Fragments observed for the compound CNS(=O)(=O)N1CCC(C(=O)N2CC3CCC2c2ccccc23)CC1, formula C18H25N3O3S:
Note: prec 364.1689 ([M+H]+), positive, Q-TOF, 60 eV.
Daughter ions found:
80.049 3 C5H6N+
82.065 24 C5H8N+
84.081 14 C5H10N+
112.076 3 C6H10NO+
115.054 11 C9H7+
123.023 2
127.055 19 C10H7+
128.063 100 C10H8+
141.070 8 C11H9+
143.086 40 C11H11+
Collision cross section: 185.3
